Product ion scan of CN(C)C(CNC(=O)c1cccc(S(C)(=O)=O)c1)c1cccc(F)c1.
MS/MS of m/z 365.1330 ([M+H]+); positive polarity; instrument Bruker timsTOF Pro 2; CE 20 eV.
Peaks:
strong (>30%): 320.0757 [C16H15FNO3S+] 183.0117 [C8H7O3S+]
medium (5-30%): 365.1333 [C18H22FN2O3S+] 322.0740
weak (<5%): 185.0084
Ion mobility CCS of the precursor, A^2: 192.7
